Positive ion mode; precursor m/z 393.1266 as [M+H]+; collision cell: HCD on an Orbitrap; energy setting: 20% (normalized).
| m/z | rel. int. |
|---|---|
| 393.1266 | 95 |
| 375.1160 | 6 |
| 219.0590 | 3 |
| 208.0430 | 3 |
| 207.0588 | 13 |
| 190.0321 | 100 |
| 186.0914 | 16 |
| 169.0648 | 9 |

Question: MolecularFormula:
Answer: C22H20N2O3S
Question: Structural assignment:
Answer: CCc1nc2ccc(C(=O)N3CCC4(CC3)OC(=O)c3ccccc34)cc2s1
